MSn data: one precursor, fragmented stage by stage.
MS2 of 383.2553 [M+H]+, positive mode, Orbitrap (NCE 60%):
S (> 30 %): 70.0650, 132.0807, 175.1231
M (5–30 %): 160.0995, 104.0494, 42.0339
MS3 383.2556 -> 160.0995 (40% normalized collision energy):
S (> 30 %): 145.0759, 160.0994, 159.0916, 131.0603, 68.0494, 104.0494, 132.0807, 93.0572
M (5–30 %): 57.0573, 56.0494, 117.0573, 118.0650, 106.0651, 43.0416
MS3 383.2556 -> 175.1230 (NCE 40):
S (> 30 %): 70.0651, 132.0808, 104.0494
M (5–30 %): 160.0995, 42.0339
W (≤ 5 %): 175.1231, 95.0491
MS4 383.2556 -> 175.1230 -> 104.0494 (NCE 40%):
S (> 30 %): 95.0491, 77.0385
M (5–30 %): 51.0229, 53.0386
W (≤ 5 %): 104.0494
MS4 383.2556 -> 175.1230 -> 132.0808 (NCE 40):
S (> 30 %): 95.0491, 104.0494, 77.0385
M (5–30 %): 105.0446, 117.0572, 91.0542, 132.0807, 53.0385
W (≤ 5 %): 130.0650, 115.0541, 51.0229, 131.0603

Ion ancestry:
C21H31N6O+ -(C11H19N4O)-> C10H12N2+
C21H31N6O+ -(C10H16N4O)-> C11H15N2+ -(C4H9N)-> C7H6N+
C21H31N6O+ -(C10H16N4O)-> C11H15N2+ -(C2H5N)-> C9H10N+
Formula: C21H30N6O
Smiles: Cn1nccc1C1CN(C(=O)CCN2CCN(c3ccccc3)CC2)CC1N
